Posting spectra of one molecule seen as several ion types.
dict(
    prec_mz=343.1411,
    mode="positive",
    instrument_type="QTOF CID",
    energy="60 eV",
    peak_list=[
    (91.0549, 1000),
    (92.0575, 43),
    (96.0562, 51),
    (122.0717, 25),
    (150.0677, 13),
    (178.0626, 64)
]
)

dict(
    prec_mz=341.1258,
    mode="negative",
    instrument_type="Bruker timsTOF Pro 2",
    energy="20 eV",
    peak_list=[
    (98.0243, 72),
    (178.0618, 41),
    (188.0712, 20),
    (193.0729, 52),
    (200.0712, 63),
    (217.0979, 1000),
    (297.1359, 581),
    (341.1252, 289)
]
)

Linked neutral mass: 342.1338 from 343.1411 as [M+H]+; 342.1331 from 341.1258 as [M-H]-
FORMULA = C17H18N4O4
FRAGMENTS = from the [M-H]- precursor, 297.1359 C16H17N4O2-; 217.0979 C12H13N2O2-; 200.0712 C12H10NO2-; 193.0729 C8H9N4O2-; 98.0243 C4H4NO2-
SMILES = O=C(O)Cn1ccc(NC(=O)C2CC(=O)N(Cc3ccccc3)C2)n1
